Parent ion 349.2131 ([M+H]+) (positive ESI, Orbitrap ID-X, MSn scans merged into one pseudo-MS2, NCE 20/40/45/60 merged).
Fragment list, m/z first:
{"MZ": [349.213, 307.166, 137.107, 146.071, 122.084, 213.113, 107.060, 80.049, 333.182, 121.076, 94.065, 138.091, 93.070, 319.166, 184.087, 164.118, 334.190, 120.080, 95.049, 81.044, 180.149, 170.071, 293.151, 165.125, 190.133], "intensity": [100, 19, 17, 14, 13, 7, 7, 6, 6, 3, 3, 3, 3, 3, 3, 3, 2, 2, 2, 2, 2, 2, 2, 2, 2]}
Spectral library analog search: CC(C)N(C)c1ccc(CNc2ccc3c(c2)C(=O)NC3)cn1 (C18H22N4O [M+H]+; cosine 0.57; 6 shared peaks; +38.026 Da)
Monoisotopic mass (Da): 348.2062
Formula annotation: C20H24N6
Assign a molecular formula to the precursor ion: C20H25N6+
Formula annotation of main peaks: 333.182 C19H21N6+; 307.166 C17H19N6+; 213.113 C12H13N4+; 146.071 C8H8N3+; 137.107 C8H13N2+; 122.084 C7H10N2+; 107.060 C6H7N2+; 80.049 C5H6N+
Identify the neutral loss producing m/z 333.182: CH4
Ring/double-bond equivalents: 12
Q: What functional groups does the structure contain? nitrile, pyridine, pyrrolidine
Resolved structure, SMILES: CC(C)(C)c1ccc(N2CC3CN(c4ccc(C#N)nc4)CC3C2)nn1
